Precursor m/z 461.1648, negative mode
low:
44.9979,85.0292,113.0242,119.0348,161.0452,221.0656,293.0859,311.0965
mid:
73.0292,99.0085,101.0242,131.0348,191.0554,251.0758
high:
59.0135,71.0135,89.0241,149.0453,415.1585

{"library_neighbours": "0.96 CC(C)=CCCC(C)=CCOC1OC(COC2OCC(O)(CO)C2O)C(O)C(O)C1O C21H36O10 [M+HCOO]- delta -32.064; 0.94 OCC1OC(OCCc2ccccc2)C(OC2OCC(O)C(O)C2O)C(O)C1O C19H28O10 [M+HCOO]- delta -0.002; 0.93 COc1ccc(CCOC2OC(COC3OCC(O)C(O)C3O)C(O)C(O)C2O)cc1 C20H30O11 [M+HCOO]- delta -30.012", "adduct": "[M+HCOO]-", "formula": "C19H28O10", "fragments": "415.1585 C19H27O10-; 149.0453 C5H9O5-; 89.0241 C3H5O3-; 71.0135 C3H3O2-; 59.0135 C2H3O2-", "diagnostic_ions": "113.0242 = hexuronic-acid or hexose ring fragment, 59.0135 = acetate or sugar cross-ring ion", "class": "Organooxygen compounds / Carbohydrates and carbohydrate conjugates", "groups": "alcohol; glycoside; benzene ring", "smiles": "C1(O)C(O)C(COC2OCC(O)(CO)C2O)OC(OCCc2ccccc2)C1O", "name": "Icariside D1", "reported_from": "Atractylodes lancea, Atractylodes japonica, Helichrysum arenarium", "instrument": "Orbitrap ID-X", "collision_energy": "merged NCE 15/20/60"}
